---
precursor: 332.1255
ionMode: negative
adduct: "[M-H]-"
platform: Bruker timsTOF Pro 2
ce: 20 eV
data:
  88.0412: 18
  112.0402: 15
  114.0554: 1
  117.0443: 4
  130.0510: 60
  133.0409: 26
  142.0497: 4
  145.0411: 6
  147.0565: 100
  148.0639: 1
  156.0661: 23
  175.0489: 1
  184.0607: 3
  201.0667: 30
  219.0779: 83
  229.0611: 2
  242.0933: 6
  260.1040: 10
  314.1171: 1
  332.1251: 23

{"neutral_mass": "333.1325", "precursor_ion": "C16H18N3O5-", "fragments": "219.0779 C11H11N2O3-; 201.0667 C11H9N2O2-; 156.0661 C7H10NO3-; 147.0565 C8H7N2O-; 133.0409 C7H5N2O-; 130.0510 C5H8NO3-; 112.0402 C5H6NO2-; 88.0412 C3H6NO2-", "formula": "C16H19N3O5", "rdbe": "9", "groups": "ester, amide, lactam, benzene ring", "smiles": "CC(=O)NC(C)C(=O)OC(C)C(=O)N1CC(=O)Nc2ccccc21"}
